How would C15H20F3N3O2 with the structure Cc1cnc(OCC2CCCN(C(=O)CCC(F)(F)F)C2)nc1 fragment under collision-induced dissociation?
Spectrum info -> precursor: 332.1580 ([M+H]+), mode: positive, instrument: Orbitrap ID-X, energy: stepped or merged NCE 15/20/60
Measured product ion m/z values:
      m/z      相対強度
===================
 222.1099       999
  98.0959       515
  44.0492       193
 332.1566        46
 125.0203        33
  81.0694        31
